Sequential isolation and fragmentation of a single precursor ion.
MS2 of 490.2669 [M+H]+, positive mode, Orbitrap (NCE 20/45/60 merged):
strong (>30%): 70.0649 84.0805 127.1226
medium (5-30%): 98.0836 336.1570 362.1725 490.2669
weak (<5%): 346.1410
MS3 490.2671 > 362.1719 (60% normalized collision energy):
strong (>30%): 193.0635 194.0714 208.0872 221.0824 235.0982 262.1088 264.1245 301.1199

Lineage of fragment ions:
C25H32N9O2+ -(C6H12N2O)-> C19H20N7O+
{"formula": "C25H31N9O2", "smiles": "COc1nn(C)cc1Nc1nccc(-c2c[nH]c3c(NC(=O)C(C)N4CCN(C)CC4)cccc23)n1", "name": "golidocitinib"}
